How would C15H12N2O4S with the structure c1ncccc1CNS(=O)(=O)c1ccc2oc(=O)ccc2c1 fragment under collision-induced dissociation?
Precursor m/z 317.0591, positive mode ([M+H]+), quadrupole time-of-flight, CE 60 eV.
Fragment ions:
mz|Intensity %
78.034|3
79.042|100
80.050|44
92.050|5
93.057|7
107.061|89
Ion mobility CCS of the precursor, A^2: 179.0
